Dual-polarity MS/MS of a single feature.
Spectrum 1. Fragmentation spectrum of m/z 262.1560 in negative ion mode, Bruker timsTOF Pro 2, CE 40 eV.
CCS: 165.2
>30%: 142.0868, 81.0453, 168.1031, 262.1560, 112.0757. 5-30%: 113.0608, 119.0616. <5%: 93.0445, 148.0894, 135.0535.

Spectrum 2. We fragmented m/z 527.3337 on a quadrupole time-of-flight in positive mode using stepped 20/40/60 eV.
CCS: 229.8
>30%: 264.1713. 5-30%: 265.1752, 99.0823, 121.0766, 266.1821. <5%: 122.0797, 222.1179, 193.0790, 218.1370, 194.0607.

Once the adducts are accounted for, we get 263.1633 from 262.1560 as [M-H]-; 263.1632 from 527.3337 as [2M+H]+.
Formula	C14H21N3O2
Fragments	from the [2M+H]+ precursor, 264.1713 C14H22N3O2+; 121.0766 C7H9N2+; 99.0823 C6H11O+
Smiles	CC1(C(=O)NC2CCc3[nH]cnc3C2)CCCOC1
